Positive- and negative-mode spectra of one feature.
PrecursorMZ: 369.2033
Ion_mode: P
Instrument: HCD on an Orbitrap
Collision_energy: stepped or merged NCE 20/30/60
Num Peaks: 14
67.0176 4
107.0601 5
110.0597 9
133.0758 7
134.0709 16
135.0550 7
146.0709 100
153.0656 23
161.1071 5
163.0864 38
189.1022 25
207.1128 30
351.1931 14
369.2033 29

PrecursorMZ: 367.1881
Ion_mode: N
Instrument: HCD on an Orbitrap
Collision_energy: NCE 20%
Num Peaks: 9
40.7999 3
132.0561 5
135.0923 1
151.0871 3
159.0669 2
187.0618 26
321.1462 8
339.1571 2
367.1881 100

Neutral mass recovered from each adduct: 368.1960 from 369.2033 as [M+H]+; 368.1954 from 367.1881 as [M-H]-.
Question: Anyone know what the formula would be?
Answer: C19H24N6O2
Question: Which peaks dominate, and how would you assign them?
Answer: from the [M+H]+ precursor, 207.1128 C11H15N2O2+, 189.1022 C11H13N2O+, 163.0864 C9H11N2O+, 146.0709 C8H8N3+, 134.0709 C7H8N3+
Question: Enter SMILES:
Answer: CCn1nc2c(c1C(=O)NCc1nnc3ccc(C)cn13)CC(C)OC2C
